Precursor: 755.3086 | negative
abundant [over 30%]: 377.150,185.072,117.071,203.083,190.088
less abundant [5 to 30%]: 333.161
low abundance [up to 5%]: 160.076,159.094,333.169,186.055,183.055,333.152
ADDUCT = [2M-H]-
NEUTRAL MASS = 378.1580
FORMULA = C22H22N2O4
FRAGMENTS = 377.150 C22H21N2O4-; 203.083 C11H11N2O2-; 190.088 C11H12NO2-; 185.072 C11H9N2O-; 117.071 C9H9-
SMILES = N1(CC(=O)N2CC(C(=O)O)C(c3ccccc3)C2)C(=O)CCc2ccccc21
INSTRUMENT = Bruker timsTOF Pro 2
COLLISION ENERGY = 60 eV
CCS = 268.8
